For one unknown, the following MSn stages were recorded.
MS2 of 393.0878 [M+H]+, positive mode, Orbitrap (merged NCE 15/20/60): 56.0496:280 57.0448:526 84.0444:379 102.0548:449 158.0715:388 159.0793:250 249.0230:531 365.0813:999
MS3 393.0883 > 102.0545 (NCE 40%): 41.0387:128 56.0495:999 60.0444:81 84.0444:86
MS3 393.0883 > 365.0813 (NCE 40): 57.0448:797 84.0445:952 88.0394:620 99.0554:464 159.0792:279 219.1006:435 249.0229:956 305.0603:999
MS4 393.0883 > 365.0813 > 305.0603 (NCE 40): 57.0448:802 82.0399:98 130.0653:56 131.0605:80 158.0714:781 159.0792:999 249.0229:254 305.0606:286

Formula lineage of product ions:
C16H15ClFN6O3+ -(C12H7ClFN5O)-> C4H8NO2+
C16H15ClFN6O3+ -(N2)-> C16H15ClFN4O3+
- what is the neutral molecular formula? C16H14ClFN6O3
- What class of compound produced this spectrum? Organoheterocyclic compounds > Azoles > Tetrazoles
- Elucidated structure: NC(CC(=O)O)Cn1nnc(-c2ccc(Oc3ncc(Cl)cc3F)cc2)n1
